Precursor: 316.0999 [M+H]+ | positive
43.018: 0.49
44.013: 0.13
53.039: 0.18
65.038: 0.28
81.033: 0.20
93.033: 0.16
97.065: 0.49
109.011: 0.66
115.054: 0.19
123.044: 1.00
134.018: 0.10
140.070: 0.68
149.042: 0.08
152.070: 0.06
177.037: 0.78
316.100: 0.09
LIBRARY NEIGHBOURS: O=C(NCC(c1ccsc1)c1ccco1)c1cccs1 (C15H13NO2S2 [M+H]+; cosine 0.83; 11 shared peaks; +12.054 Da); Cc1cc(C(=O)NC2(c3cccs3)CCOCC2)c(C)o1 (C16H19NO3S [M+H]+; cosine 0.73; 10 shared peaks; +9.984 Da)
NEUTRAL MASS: 315.0929
CANDIDATE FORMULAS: C17H17NO3S (-0.9 ppm), C12H18ClN5OS (+1.8 ppm), C11H18N5O2PS (+2.4 ppm), C10H20ClFN3O3P (+3.6 ppm), C10H14FN7O2S (+4.0 ppm); 24 CHNOPSFCl formulas within 5 ppm
FORMULA: C17H17NO3S
FRAGMENTS: 177.037 C10H9OS+, 140.070 C7H10NO2+, 123.044 C7H7O2+, 109.011 C6H5S+, 97.065 C6H9O+, 81.033 C5H5O+, 65.038 C5H5+, 43.018 C2H3O+
GROUPS: amide; furan; thiophene
SMILES: Cc1cc(C(=O)NCC(c2ccsc2)c2ccco2)c(C)o1
INSTRUMENT: Orbitrap ID-X, MSn scans merged into one pseudo-MS2
COLLISION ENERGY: merged NCE 15/20/40/60
